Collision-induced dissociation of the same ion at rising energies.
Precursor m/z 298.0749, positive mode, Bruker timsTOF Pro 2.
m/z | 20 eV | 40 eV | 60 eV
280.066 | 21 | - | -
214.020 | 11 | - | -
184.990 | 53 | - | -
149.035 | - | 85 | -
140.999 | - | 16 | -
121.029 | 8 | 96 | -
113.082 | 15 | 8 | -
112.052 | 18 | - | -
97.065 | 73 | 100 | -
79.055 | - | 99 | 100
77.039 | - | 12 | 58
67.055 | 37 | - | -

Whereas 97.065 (C6H9O+) is the most intense fragment under gentle conditions, 79.055 (C6H7+) prevails under harsh ones.
Adduct: [M+H]+
Formula: C13H15NO5S
Smiles: O=C(O)c1ccc(S(=O)(=O)NC2CC3CCC2O3)cc1
